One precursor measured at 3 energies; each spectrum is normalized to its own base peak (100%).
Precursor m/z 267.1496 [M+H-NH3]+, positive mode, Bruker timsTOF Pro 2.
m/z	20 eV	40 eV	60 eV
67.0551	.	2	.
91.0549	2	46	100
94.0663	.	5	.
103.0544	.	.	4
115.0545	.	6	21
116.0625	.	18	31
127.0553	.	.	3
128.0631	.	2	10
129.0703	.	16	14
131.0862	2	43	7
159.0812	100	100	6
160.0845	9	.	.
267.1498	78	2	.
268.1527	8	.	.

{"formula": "C17H21N3O", "smiles": "NC1(c2noc(-c3ccc4c(c3)CCCC4)n2)CCCC1"}
